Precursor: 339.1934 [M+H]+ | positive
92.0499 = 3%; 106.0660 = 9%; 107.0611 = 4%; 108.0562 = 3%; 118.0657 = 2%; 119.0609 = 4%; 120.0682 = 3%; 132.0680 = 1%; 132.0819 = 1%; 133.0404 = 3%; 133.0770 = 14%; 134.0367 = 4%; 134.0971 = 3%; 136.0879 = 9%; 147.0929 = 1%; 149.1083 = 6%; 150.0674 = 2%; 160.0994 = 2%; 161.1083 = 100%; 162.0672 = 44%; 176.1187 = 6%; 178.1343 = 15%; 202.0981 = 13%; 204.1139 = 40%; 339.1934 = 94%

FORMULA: C18H22N6O
PRECURSOR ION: C18H23N6O+
FRAGMENTS: 204.1139 C11H14N3O+, 162.0672 C8H8N3O+, 161.1083 C10H13N2+
SMILES: O=C(NCc1ccc(N2CCCC2)nc1)Nc1cnc(C2CC2)nc1
NAME: 1-(2-cyclopropylpyrimidin-5-yl)-3-{[6-(pyrrolidin-1-yl)pyridin-3-yl]methyl}urea
INSTRUMENT: Bruker timsTOF Pro 2
COLLISION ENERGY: 20/40/60 eV combined
CCS: 196.3
